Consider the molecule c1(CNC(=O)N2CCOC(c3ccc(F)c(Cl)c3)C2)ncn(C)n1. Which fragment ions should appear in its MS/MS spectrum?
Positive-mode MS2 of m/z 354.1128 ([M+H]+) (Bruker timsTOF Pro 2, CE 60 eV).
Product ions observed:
peak_mz	INTENSITY	label
96.056	999	C4H6N3+
109.046	98	C7H6F+
136.056	73	C8H7FN+
137.064	137	C8H8FN+
143.006	197	C7H5ClF+
148.057	221	C9H7FN+
171.024	128
172.033	83	C8H8ClFN+
CCS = 173.7
